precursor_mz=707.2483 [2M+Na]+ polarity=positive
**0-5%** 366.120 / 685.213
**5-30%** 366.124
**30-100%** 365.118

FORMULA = C15H17F3N4O2
INSTRUMENT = Bruker timsTOF Pro 2
COLLISION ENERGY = 20/40/60 eV combined
CCS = 234.7
